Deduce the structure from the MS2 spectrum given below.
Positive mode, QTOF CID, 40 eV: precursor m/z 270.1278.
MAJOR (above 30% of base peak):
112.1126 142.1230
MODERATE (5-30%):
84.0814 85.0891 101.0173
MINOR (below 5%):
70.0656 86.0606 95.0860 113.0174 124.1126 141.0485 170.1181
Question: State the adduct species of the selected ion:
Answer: [M+H]+
Question: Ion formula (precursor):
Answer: C12H20N3O2S+
Question: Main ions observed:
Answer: 142.1230 C8H16NO+, 112.1126 C7H14N+, 84.0814 C5H10N+
Question: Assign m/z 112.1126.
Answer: C7H14N+
Question: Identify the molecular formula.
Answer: C12H19N3O2S
Question: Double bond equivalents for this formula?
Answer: 5
Question: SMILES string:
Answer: CC1CN(CC(=O)Nc2nccs2)CC(C)(C)O1
